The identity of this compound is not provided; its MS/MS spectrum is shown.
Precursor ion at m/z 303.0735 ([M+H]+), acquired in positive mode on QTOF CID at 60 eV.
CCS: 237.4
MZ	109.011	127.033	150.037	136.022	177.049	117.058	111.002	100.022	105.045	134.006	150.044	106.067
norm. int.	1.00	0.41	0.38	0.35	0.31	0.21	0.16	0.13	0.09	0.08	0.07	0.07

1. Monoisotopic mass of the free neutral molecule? 302.0660
2. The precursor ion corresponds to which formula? C14H15N4S2+
3. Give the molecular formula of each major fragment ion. 177.049 C9H9N2S+, 136.022 C7H6NS+, 134.006 C7H4NS+, 127.033 C5H7N2S+, 111.002 C4H3N2S+
4. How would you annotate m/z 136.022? C7H6NS+
5. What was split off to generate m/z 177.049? C5H6N2S
6. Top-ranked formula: C14H14N4S2
7. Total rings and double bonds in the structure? 10
8. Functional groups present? benzene ring; piperazine; thiazole
9. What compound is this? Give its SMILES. c1ccc2sc(N3CCN(c4nccs4)CC3)nc2c1
